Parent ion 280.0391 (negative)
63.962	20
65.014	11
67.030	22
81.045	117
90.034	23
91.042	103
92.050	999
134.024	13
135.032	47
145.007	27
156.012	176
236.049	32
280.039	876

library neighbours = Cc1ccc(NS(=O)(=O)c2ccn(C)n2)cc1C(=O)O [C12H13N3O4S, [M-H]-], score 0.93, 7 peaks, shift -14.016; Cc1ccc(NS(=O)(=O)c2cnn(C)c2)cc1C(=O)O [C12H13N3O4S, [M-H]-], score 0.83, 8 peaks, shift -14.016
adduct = [M-H]-
formula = C11H11N3O4S
precursor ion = C11H10N3O4S-
smiles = Cn1ccc(S(=O)(=O)Nc2cccc(C(=O)O)c2)n1
instrument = Orbitrap ID-X
collision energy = merged NCE 20/30/60
